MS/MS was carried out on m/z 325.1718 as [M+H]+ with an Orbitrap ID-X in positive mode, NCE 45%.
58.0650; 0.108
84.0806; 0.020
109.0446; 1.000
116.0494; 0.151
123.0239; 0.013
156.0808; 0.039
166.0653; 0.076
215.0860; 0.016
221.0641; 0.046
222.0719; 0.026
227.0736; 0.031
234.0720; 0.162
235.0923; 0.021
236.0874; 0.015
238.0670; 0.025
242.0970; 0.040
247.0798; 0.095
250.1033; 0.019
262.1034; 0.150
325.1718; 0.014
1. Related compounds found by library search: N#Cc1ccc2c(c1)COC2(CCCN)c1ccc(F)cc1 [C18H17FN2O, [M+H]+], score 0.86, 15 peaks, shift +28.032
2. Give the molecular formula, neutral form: C20H21FN2O
3. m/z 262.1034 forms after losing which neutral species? C2H9NO
4. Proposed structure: CN(C)CCCC1(c2ccc(F)cc2)OCc2cc(C#N)ccc21
5. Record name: Escitalopram
